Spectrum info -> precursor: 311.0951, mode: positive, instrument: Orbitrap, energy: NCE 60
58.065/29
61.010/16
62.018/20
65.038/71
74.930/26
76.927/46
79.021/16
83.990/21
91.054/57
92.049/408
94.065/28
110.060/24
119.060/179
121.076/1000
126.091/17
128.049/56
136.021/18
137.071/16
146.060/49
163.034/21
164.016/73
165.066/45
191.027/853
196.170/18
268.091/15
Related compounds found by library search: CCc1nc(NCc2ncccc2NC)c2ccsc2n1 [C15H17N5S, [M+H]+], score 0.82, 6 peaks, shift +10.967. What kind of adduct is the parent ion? [M+H]+. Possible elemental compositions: C10H17Cl2FN6 (+0.8 ppm), C7H18Cl2F2N6O (-2.9 ppm), C16H14N4OS (-3.3 ppm), C10H13F3N4O4 (-3.4 ppm), C9H19N4O4PS (+4.4 ppm); 30 CHNOPSFCl formulas within 5 ppm. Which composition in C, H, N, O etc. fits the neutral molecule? C16H14N4OS. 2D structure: Cc1cccc2sc(NC(=O)c3cc4c(nn3)CCC4)nc12.
